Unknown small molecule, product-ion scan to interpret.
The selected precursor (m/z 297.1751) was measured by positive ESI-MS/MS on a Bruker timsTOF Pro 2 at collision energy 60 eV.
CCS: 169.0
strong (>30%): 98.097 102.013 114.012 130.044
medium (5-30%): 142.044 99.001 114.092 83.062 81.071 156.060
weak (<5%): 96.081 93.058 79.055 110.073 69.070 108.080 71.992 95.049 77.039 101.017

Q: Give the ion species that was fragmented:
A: [M+H]+
Q: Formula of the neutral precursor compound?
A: C14H24N4OS
Q: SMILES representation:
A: CCCSc1nnc(CN2CCCCCC2=O)n1CC
